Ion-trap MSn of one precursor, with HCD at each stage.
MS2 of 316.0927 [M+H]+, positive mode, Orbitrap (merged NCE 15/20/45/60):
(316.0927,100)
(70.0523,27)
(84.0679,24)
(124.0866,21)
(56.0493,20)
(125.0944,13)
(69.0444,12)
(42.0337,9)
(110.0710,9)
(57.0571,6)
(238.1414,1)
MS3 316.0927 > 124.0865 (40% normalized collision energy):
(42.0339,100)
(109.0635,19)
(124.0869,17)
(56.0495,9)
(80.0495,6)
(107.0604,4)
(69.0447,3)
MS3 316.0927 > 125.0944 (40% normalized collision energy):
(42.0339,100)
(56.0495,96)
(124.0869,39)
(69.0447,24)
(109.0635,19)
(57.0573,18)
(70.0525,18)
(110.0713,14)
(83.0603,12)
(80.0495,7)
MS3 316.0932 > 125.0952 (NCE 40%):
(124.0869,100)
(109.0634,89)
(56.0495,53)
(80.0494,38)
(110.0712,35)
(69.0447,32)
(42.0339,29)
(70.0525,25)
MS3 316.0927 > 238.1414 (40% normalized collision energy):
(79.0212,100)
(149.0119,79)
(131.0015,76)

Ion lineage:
C13H16F2N3O2S+ -(C7H6F2O2S)-> C6H10N3+
C13H16F2N3O2S+ -(C7H5F2O2S)-> C6H11N3+
{"formula": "C13H15F2N3O2S", "smiles": "CCc1nn(C)cc1NS(=O)(=O)c1cc(C)c(F)cc1F"}
